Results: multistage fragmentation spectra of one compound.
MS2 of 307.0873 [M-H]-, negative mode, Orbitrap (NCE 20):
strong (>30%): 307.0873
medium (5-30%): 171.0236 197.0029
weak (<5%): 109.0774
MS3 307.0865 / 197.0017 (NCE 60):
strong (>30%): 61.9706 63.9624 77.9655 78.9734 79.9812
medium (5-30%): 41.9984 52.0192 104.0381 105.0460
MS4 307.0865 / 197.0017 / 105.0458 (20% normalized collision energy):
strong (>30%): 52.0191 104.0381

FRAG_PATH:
C13H15N4O3S-, minus C6H10N2 gives C7H5N2O3S-, minus CO3S gives C6H5N2-
Q: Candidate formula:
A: C13H16N4O3S
Q: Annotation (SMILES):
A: CCn1ncc(C(=O)Nc2ccc(S(N)(=O)=O)cc2)c1C
